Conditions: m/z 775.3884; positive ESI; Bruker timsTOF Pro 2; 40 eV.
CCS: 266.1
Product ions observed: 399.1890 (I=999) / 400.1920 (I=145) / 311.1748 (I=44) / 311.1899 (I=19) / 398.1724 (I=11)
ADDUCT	[2M+Na]+
NEUTRAL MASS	376.1998
FORMULA	C20H28N2O5
FRAGMENTS	399.1890 C20H28N2NaO5+; 311.1748 C19H23N2O2+
RDBE	8
SMILES	CC(=O)N(CC(=O)O)C1CCCN(C(=O)C(C)Oc2cccc(C)c2)CC1
